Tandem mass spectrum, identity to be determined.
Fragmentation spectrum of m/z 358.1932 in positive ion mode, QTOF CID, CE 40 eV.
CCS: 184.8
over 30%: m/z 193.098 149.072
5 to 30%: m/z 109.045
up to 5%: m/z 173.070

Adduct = [M+H]+
Neutral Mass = 357.1853
Precursor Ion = C20H25FN3O2+
Fragments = 193.098 C10H13N2O2+, 109.045 C7H6F+
Diagnostic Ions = 109.045 = fluorobenzyl
Formula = C20H24FN3O2
Rdbe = 10
Groups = amide, benzene ring, pyrazole, aryl fluoride
Smiles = c1(F)cccc(CN(C(=O)c2nn(C)c3c2CC(C)OC3C)C2CC2)c1
